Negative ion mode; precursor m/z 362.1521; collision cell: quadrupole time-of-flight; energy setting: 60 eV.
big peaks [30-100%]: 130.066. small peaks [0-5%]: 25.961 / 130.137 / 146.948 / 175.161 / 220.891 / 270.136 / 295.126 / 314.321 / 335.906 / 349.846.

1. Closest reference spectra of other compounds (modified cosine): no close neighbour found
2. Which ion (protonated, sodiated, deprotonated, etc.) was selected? [M-H]-
3. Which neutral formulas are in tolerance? C18H22FN3O4 (-0.2 ppm), C16H24F3N3OS (+0.4 ppm), C21H21N3O3 (+3.0 ppm), C10H23F2N5O7 (+7.8 ppm), C14H28ClF2NO5 (-8.3 ppm); 67 CHNOPSFCl formulas within 10 ppm
4. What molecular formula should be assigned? C21H21N3O3
5. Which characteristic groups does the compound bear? amide; carbamate; benzene ring; indole
6. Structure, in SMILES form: Cc1ccc2[nH]c(C(=O)NC(C)c3cccc(N4CCOC4=O)c3)cc2c1
